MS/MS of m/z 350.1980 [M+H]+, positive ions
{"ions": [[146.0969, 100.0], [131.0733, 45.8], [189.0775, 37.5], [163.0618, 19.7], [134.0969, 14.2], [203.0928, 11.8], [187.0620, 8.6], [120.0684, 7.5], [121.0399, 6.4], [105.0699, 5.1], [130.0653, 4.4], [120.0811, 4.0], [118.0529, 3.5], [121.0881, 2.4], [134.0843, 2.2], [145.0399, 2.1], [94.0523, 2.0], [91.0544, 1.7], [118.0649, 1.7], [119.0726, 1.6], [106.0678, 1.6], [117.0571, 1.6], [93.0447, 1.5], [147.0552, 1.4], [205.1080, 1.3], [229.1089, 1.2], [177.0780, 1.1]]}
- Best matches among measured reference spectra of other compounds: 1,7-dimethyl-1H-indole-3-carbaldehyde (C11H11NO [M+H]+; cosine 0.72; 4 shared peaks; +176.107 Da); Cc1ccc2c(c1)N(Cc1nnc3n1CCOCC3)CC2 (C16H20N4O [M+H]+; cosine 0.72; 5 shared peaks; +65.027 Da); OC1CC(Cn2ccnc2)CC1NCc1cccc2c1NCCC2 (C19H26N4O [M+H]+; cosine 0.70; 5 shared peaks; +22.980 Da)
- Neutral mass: 349.1903
- Elemental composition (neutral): C20H23N5O
- Formula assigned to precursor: C20H24N5O+
- Structure, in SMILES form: CC(C)c1noc(-c2ccnc(N3CCN(C)c4ccccc4C3)c2)n1
- Library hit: 1-methyl-4-{4-[3-(propan-2-yl)-1,2,4-oxadiazol-5-yl]pyridin-2-yl}-2,3,4,5-tetrahydro-1H-1,4-benzodiazepine
- Instrument: Bruker timsTOF Pro 2
- CE: 40 eV
- CCS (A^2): 189.8
